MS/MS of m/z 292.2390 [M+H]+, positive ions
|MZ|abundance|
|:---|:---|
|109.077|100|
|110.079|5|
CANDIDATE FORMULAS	C14H30FN3O2 (-1.7 ppm), C17H29N3O (+2.3 ppm), C15H34NO2P (-3.4 ppm); 6 CHNOPSFCl formulas within 10 ppm
FORMULA	C17H29N3O
SMILES	C=CCCCC(NCc1cnn(C)c1C)C1(C)CCCO1
INSTRUMENT	Bruker timsTOF Pro 2
COLLISION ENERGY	20 eV
CCS	175.1
